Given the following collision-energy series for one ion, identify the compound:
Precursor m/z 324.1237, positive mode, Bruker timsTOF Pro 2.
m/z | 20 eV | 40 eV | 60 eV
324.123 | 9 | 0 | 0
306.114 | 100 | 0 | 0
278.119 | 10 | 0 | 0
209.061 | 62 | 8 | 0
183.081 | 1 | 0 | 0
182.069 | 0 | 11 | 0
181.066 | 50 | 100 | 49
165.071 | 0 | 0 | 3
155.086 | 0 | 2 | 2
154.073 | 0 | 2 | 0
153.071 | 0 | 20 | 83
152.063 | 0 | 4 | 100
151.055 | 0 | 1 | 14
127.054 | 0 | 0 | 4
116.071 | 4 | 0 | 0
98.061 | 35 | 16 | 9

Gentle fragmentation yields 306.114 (C19H16NO3+) as the main ion, while stronger fragmentation makes 152.063 (C12H8+) the main ion.
Q: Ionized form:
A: [M+H]+
Q: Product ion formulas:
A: 306.114 C19H16NO3+; 278.119 C18H16NO2+; 209.061 C14H9O2+; 181.066 C13H9O+; 153.071 C12H9+; 152.063 C12H8+; 151.055 C12H7+; 98.061 C5H8NO+
Q: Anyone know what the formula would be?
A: C19H17NO4
Q: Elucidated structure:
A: O=C(Cc1cc2c(ccc3ccccc32)o1)NC1CC(C(=O)O)C1
